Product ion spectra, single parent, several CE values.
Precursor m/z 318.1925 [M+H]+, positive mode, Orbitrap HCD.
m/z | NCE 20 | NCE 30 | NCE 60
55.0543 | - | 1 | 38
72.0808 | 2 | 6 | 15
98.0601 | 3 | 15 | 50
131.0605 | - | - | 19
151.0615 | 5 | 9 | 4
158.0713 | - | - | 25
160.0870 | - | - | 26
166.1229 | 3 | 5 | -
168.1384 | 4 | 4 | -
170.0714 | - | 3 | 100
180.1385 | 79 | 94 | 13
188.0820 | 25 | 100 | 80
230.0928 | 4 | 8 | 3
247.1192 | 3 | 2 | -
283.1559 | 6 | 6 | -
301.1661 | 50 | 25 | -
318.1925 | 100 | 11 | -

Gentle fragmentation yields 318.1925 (C16H24N5O2+) as the main ion, while stronger fragmentation makes 170.0714 (C10H8N3+) the main ion.
Fragments	301.1661 C16H21N4O2+; 188.0820 C10H10N3O+; 180.1385 C11H18NO+; 170.0714 C10H8N3+; 160.0870 C9H10N3+; 158.0713 C9H8N3+; 131.0605 C8H7N2+; 98.0601 C5H8NO+
Formula	C16H23N5O2
Smiles	NC(=O)c1nccnc1N1CCC(CC(=O)N2CCCC2)CC1
